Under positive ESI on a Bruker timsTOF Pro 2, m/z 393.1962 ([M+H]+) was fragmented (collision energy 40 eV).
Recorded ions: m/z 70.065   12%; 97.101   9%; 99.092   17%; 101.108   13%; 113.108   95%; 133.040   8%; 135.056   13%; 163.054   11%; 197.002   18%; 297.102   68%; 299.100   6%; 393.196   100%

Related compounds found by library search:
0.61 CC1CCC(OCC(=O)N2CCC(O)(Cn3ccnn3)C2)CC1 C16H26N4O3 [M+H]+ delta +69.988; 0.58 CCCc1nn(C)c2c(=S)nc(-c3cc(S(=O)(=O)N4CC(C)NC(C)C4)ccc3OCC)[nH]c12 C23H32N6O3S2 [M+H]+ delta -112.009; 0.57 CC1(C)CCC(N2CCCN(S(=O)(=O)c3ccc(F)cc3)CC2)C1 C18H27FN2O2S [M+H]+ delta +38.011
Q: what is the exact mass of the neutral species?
392.1882
Possible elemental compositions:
C19H28N4O3S (+1.8 ppm), C13H28ClF3N6O2 (-6.4 ppm), C19H31F2O4P (-9.9 ppm); 85 CHNOPSFCl formulas within 10 ppm
Neutral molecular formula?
C19H28N4O3S
SMILES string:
O=c1[nH]c2ccc(S(=O)(=O)N3CCCN(CC4CCCCC4)CC3)cc2[nH]1
